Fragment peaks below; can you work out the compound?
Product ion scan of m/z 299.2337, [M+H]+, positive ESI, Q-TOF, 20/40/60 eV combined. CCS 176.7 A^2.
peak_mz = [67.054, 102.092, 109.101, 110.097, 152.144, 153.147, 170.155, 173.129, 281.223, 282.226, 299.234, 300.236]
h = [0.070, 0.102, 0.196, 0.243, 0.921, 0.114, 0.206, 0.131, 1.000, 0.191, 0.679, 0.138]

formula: C16H30N2O3
smiles: CC1CCC(O)(CN(C)CC(=O)N2CCC(O)CC2)CC1
